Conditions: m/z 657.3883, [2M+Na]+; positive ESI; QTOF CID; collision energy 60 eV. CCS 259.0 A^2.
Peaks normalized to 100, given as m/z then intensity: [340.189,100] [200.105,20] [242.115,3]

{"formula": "C19H27NO3", "fragments": "340.189 C19H27NNaO3+, 242.115 C13H17NNaO2+, 200.105 C11H15NNaO+", "groups": "amide, alcohol, methoxy, benzene ring, pyrrolidine", "smiles": "COc1ccccc1C1CCCN1C(=O)CC1(O)CCCCC1"}
